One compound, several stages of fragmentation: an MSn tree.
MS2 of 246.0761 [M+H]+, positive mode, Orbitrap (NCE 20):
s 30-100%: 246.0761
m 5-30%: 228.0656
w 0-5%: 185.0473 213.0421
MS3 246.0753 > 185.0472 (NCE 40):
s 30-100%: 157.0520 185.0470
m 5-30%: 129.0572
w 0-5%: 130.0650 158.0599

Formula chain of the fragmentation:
C13H12NO4+ -(C2H5O2)-> C11H7NO2+
formula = C13H11NO4
smiles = COc1ccccc1-n1cc(C(=O)O)ccc1=O
